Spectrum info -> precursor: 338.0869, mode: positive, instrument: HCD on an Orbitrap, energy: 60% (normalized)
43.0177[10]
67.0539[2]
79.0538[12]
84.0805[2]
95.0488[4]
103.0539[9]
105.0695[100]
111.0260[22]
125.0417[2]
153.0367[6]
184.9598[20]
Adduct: [M+H]+
Neutral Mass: 337.0806
Formula: C16H19NO3S2
Smiles: O=S(=O)(CCc1ccccc1)NCCc1ccc(C(C)=O)s1
